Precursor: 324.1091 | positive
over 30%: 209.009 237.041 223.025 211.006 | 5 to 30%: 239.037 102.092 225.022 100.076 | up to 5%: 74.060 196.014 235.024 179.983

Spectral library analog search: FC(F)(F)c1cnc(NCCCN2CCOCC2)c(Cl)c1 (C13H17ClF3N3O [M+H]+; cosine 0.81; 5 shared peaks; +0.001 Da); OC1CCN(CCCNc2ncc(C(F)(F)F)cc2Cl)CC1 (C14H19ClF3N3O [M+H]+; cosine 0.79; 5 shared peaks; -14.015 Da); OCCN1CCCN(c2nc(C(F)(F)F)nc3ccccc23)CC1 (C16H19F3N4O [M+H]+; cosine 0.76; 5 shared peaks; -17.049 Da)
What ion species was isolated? [M+H]+
Theoretical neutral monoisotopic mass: 323.1012
Which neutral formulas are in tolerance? C13H17ClF3N3O (+1.9 ppm), C10H19Cl2N7O (-3.1 ppm), C7H20F2N5O3PS (+8.0 ppm); 54 CHNOPSFCl formulas within 10 ppm
Deduce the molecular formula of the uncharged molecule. C13H17ClF3N3O
Structure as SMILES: OCCN1CCCN(c2ncc(C(F)(F)F)cc2Cl)CC1
Which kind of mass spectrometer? Bruker timsTOF Pro 2
Energy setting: 40 eV
CCS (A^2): 167.2
